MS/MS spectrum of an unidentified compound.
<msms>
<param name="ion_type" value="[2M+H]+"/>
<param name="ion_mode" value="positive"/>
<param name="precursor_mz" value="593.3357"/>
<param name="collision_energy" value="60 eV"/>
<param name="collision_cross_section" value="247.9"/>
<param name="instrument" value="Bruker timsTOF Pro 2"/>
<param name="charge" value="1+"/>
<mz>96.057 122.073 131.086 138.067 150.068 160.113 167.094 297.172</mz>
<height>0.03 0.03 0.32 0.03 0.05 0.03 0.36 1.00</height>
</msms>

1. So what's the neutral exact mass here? 296.1637
2. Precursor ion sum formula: C34H41N8O2+
3. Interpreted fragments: 297.172 C17H21N4O+, 167.094 C7H11N4O+, 131.086 C10H11+
4. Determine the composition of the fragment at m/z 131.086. C10H11+
5. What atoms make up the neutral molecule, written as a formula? C17H20N4O
6. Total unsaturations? 10
7. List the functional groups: amide; benzene ring
8. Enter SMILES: CC1(NC(=O)C2CCc3nncn3C2)Cc2ccccc2C1
